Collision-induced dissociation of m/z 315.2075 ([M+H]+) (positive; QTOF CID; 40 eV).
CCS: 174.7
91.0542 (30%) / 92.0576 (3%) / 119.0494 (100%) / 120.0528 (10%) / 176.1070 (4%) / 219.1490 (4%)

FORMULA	C19H26N2O2
FRAGMENTS	219.1490 C13H19N2O+; 176.1070 C11H14NO+; 119.0494 C8H7O+; 91.0542 C7H7+
RDBE	8
SMILES	Cc1cccc(C(=O)N2CCCN(C(=O)CCC3CC3)CC2)c1
